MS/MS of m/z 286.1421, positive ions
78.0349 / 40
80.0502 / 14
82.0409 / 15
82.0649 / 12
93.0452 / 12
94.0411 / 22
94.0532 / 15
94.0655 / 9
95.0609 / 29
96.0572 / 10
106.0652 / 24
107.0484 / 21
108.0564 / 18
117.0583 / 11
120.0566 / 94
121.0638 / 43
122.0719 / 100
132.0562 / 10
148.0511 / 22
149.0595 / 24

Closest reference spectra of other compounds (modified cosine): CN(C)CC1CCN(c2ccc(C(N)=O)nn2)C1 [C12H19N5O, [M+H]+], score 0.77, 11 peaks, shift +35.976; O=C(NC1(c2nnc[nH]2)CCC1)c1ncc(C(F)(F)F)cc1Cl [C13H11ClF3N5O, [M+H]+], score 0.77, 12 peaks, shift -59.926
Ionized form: [M+H]+
Anyone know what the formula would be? C13H15N7O
Calculated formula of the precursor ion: C13H16N7O+
What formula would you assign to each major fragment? 148.0511 C7H6N3O+, 122.0719 C6H8N3+, 120.0566 C6H6N3+, 95.0609 C5H7N2+, 94.0411 C4H4N3+
Rings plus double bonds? 10
Please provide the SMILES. O=c1cc(CN2CCCC2c2ncn[nH]2)[nH]c2ccnn12
Compound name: 5-{[(2S)-2-(1H-1,2,4-triazol-5-yl)pyrrolidin-1-yl]methyl}-4H,7H-pyrazolo[1,5-a]pyrimidin-7-one
MS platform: Bruker timsTOF Pro 2
Collision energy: 60 eV
Collision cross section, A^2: 165.7
